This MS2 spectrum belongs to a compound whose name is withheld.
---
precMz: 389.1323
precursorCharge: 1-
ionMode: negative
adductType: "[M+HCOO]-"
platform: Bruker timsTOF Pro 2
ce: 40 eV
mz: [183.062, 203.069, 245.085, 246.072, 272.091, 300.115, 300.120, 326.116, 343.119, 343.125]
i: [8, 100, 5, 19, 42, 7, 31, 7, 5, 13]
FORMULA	C19H18F2N2O2
GROUPS	amide, benzene ring, pyrrolidine, aryl fluoride
NAME	1-{2,4'-difluoro-2'-methyl-[1,1'-biphenyl]-4-carbonyl}pyrrolidine-3-carboxamide
SMILES	Cc1cc(F)ccc1-c1ccc(C(=O)N2CCC(C(N)=O)C2)cc1F
